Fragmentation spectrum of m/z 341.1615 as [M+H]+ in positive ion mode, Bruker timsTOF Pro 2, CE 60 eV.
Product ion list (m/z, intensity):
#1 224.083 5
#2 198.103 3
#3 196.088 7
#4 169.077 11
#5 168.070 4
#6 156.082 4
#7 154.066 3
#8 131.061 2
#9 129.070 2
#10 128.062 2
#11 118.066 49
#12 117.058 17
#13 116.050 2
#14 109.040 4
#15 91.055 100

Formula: C18H20N4O3
Smiles: c1ccc(NCc2nc(-c3ccoc3)no2)c(CN2CCOCC2)c1
